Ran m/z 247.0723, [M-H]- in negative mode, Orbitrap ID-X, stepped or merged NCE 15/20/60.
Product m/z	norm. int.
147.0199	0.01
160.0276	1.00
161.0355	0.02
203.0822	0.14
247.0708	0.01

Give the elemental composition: C12H12N2O4. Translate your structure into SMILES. CC(C)C(C(=O)O)N1C(=O)c2ccncc2C1=O.
